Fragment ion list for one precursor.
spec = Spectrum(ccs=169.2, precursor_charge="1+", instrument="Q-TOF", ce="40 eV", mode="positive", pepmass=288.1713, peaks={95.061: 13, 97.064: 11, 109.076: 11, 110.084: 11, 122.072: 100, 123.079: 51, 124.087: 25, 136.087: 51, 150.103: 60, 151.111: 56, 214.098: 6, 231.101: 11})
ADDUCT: [M+H]+
NEUTRAL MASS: 287.1634
FORMULA: C16H21N3O2
GROUPS: benzene ring
SMILES: c1(OCc2nnc(C3CCC3)n2C)ccccc1OCC
